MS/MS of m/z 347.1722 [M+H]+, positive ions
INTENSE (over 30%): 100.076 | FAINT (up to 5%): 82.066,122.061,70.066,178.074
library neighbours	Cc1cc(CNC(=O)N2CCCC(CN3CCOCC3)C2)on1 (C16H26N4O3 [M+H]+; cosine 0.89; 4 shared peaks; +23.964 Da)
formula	C17H22N4O4
fragments	100.076 C5H10NO+; 82.066 C5H8N+
rdbe	9
groups	amide, alcohol, methoxy, tertiary amine, pyridine, pyrrolidine
smiles	COc1cccc(CN(C)C(=O)c2coc(CN3CCC(O)C3)n2)n1
instrument	Bruker timsTOF Pro 2
collision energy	40 eV
ccs	175.6
